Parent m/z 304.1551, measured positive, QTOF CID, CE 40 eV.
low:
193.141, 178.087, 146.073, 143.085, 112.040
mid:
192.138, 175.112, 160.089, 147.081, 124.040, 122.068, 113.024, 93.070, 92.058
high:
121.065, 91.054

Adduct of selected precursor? [M+H]+. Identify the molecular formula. C17H21NO4. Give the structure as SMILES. COc1ccccc1CC1CCCN1C(=O)C1CC1C(=O)O.
